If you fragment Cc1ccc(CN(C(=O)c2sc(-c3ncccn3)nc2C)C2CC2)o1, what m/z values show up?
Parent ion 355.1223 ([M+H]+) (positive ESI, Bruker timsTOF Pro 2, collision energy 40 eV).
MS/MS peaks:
70.995 13
95.049 24 C6H7O+
98.990 8
106.040 14
176.028 47 C8H6N3S+
177.036 45
178.043 34 C8H8N3S+
179.041 6
190.044 8
191.052 44
204.023 100 C9H6N3OS+
204.060 24
205.067 46
206.021 6
245.050 23 C11H9N4OS+
261.081 33 C12H13N4OS+
